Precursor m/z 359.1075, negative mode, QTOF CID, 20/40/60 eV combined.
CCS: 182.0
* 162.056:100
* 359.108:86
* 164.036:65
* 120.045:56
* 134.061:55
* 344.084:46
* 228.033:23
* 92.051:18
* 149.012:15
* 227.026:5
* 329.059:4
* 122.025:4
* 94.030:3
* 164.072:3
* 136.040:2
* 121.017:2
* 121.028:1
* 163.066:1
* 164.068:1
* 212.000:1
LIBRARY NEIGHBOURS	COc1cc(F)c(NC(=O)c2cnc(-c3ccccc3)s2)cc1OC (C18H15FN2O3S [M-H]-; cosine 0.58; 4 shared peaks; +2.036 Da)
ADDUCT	[M-H]-
NEUTRAL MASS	360.1144
FORMULA	C18H20N2O4S
PRECURSOR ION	C18H19N2O4S-
GROUPS	amide, methoxy, aniline nitrogen, sulfonamide, benzene ring
SMILES	COc1ccc(NC(C)=O)cc1S(=O)(=O)N1CCCc2ccccc21
